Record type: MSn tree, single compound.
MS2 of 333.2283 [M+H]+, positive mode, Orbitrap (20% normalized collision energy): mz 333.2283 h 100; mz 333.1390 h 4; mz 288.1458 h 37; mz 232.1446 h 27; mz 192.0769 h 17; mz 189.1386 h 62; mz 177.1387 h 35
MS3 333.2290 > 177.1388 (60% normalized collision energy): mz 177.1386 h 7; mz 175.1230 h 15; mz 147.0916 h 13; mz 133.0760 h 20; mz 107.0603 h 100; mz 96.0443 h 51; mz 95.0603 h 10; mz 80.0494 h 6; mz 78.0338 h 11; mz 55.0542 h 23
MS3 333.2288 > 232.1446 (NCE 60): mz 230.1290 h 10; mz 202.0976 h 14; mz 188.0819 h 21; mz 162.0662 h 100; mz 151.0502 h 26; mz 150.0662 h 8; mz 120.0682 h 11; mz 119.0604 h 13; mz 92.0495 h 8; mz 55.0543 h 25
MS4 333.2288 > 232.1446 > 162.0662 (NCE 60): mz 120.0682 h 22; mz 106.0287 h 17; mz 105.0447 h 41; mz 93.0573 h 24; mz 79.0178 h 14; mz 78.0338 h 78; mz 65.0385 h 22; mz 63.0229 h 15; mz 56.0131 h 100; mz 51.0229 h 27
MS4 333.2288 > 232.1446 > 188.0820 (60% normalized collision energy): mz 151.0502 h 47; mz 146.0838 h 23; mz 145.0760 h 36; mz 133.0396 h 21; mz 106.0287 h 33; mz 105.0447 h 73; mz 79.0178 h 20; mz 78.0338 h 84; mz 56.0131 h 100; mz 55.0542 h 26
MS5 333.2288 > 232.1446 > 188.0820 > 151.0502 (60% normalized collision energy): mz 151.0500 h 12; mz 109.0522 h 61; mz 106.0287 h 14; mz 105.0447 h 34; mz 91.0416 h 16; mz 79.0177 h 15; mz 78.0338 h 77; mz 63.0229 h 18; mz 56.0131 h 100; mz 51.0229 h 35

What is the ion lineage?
C18H29N4O2+ -(C7H12N2O2)-> C11H17N2+
C18H29N4O2+ -(C5H11NO)-> C13H18N3O+ -(C5H10)-> C8H8N3O+
C18H29N4O2+ -(C5H11NO)-> C13H18N3O+ -(C3H8)-> C10H10N3O+
{"formula": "C18H28N4O2", "smiles": "CC1CCN(c2ccc(CNC(=O)N3CCC(O)CC3)cn2)CC1"}
